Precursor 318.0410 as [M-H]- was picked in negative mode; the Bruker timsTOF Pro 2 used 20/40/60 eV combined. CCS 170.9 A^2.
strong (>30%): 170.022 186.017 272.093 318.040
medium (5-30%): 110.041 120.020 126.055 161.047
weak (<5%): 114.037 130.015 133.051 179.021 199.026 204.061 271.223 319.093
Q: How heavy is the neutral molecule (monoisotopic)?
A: 319.0490
Q: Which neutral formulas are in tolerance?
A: C9H11F2N7S2 (-0.8 ppm), C10H17Cl2F2N3S (-1.7 ppm), C13H12F3NO3S (-2.3 ppm), C10H13F4NO4S (-5.8 ppm), C8H11Cl2N9O (+6.0 ppm); 74 CHNOPSFCl formulas within 10 ppm
Q: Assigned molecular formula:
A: C13H12F3NO3S
Q: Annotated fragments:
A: 170.022 C8H3F3N-
Q: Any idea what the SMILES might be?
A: N#Cc1ccc(S(=O)(=O)CC2CCCO2)cc1C(F)(F)F
